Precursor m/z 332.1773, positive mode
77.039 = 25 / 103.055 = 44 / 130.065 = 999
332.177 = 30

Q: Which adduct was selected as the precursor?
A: [M+H]+
Q: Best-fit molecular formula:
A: C18H22FN3O2
Q: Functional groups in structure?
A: amide; tertiary amine; benzene ring; indole; morpholine; pyrrolidine
Q: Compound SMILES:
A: O=C(C1CC(F)CN1Cc1cccc2cc[nH]c12)N1CCOCC1
Q: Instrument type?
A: Bruker timsTOF Pro 2
Q: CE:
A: stepped 20/40/60 eV
Q: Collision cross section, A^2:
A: 173.5
